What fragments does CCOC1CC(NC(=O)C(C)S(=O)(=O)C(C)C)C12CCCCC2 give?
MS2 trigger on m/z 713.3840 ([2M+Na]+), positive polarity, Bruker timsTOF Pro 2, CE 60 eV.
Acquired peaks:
122.057 ... 29 = C5H9NNaO+
206.153 ... 249 = C11H21NNaO+
217.145 ... 29
232.130 ... 104 = C12H19NNaO2+
261.168 ... 39
262.178 ... 250 = C14H25NNaO2+
368.186 ... 1000 = C17H31NNaO4S+
Ion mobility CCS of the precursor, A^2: 273.8
